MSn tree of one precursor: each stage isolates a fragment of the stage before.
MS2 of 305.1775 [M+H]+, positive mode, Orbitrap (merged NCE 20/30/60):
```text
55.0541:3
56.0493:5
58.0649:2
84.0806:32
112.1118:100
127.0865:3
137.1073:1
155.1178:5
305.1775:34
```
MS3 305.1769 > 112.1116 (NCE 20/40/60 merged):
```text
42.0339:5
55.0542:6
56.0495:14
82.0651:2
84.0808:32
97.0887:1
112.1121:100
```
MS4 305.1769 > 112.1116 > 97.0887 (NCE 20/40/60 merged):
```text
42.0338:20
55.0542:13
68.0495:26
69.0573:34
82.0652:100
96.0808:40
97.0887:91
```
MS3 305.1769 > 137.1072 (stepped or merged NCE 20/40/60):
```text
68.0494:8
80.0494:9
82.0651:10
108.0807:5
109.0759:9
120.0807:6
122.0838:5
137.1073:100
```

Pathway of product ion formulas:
C16H22FN4O+ -(C9H8FN3O)-> C7H14N+ -(CH3)-> C6H11N+
1. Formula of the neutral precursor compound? C16H21FN4O
2. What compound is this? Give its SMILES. CCN1CCCC1CNc1nnc(Cc2ccccc2F)o1
